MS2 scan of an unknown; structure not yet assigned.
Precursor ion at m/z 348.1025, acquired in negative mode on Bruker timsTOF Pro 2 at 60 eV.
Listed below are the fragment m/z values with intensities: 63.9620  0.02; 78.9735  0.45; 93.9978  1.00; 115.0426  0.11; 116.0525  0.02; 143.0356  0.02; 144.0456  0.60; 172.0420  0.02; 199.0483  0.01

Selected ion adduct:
[M-H]-
So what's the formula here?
C16H19N3O4S
Substructure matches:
amide; sulfonamide; benzene ring; pyridine; piperidine
Q: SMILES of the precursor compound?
CS(=O)(=O)NC1CCCN(C(=O)c2cc3ccccc3[nH]c2=O)C1
